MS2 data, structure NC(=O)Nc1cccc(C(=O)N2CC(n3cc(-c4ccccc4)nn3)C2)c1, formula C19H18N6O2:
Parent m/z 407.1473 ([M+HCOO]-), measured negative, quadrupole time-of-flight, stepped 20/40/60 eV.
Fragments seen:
115.0555 3
116.0507 7 C8H6N-
142.0666 20 C10H8N-
290.1301 17
361.1418 100 C19H17N6O2-
